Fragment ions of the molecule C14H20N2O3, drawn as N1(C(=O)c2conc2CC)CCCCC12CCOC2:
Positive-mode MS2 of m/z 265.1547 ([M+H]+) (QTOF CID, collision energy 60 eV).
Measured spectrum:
tall (above 30% of base peak):
80.0502 [C5H6N+], 124.1131 [C8H14N+], 94.0658 [C6H8N+], 77.0399 [C6H5+], 114.0907 [C6H12NO+]
medium (5-30%):
104.0574, 83.0503 [C5H7O+], 98.0957 [C6H12N+], 146.0972, 91.0568, 82.0670, 68.0508 [C4H6N+], 79.0553 [C6H7+], 96.0449 [C5H6NO+], 77.0358, 97.0653 [C6H9O+], 93.0719, 135.0993, 82.0798
